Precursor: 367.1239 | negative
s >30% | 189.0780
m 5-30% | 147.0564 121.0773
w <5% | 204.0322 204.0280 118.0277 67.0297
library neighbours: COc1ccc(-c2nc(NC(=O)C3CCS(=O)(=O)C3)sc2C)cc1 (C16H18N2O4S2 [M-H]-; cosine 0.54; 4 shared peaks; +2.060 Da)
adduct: [M-H]-
formula: C19H20N4O2S
fragments: 147.0564 C8H7N2O-; 121.0773 C7H9N2-
smiles: C1CCCn2ncc(C(=O)Nc3nc(-c4ccc(OC)cc4)c(C)s3)c21
instrument: Bruker timsTOF Pro 2
collision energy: 60 eV
ccs: 200.8
